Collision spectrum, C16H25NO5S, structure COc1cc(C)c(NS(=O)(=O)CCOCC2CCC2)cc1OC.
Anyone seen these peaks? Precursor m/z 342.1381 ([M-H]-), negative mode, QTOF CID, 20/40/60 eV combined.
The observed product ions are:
-----
83.0510,7% "C5H7O-"
85.0664,6% "C5H9O-"
107.0382,13%
108.0463,4%
118.0303,2%
135.0327,13%
136.0406,16%
150.0568,15% "C8H8NO2-"
177.0598,12% "C7H13O3S-"
198.0236,3% "C8H8NO3S-"
226.0182,6% "C9H8NO4S-"
256.0643,3% "C11H14NO4S-"
284.0942,3%
312.0919,93% "C14H18NO5S-"
327.1152,74% "C15H21NO5S-"
342.1385,100% "C16H24NO5S-"
-----
Collision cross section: 185.5
